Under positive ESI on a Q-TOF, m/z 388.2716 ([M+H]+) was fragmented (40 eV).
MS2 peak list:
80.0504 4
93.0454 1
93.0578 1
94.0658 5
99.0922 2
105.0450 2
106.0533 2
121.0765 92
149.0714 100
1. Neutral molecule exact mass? 387.2634
2. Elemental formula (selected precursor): C21H34N5O2+
3. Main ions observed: 149.0714 C8H9N2O+; 121.0765 C7H9N2+; 94.0658 C6H8N+; 80.0504 C5H6N+
4. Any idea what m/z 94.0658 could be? C6H8N+
5. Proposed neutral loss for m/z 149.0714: C13H25N3O
6. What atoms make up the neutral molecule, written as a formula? C21H33N5O2
7. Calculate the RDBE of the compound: 8
8. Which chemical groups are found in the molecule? amide, tertiary amine, piperazine, pyrazole
9. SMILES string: CC1CCCC(NC(=O)CN2CCN(C(=O)c3cnn(C)c3C3CC3)CC2)C1
